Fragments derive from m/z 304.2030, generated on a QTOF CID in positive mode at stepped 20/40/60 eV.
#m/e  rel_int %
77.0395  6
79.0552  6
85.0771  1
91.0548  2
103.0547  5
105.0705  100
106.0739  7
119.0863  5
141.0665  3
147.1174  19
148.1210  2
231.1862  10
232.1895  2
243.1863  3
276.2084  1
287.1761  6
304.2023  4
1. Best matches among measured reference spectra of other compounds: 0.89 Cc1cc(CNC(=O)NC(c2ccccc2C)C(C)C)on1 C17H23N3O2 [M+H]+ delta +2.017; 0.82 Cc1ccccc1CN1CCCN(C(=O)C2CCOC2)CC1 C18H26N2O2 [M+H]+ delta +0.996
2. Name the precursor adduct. [M+H]+
3. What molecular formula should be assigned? C17H25N3O2
4. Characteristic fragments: 77.0395 = phenyl
5. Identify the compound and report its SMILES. CC(C)Cc1ccccc1CN1CCN(CC(N)=O)C(=O)C1
